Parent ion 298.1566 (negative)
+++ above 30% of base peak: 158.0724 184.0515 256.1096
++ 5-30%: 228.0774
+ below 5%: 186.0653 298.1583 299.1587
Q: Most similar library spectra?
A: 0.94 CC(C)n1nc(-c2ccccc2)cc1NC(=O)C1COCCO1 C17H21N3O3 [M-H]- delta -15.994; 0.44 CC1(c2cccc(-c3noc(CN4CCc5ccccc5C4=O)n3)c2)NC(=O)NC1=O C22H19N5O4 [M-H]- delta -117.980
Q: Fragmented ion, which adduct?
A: [M-H]-
Q: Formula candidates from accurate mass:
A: C17H21N3O2 (+1.7 ppm), C15H26NO3P (-3.9 ppm), C12H21F4N3O (+6.0 ppm); 23 CHNOPSFCl formulas within 10 ppm
Q: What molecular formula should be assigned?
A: C17H21N3O2
Q: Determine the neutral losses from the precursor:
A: C3H6 (propene) to 256.1096
Q: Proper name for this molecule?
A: N-[3-phenyl-1-(propan-2-yl)-1H-pyrazol-5-yl]oxolane-2-carboxamide
Q: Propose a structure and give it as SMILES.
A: c1ccccc1-c1cc(NC(=O)C2CCCO2)n(C(C)C)n1
Q: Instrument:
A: Bruker timsTOF Pro 2
Q: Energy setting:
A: 40 eV
Q: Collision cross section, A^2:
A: 180.9
